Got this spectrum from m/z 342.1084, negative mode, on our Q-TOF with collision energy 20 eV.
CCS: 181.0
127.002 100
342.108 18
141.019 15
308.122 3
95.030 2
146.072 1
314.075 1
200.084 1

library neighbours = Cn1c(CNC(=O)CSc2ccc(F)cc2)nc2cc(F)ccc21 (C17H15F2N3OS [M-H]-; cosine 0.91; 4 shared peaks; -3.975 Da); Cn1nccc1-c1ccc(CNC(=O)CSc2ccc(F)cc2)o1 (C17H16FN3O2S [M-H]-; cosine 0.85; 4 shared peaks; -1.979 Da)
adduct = [M-H]-
formula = C18H18FN3OS
precursor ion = C18H17FN3OS-
fragments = 141.019 C7H6FS-, 127.002 C6H4FS-
groups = amide; thioether; benzene ring; imidazole; aryl fluoride
smiles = CCn1c(CNC(=O)CSc2ccc(F)cc2)nc2ccccc21
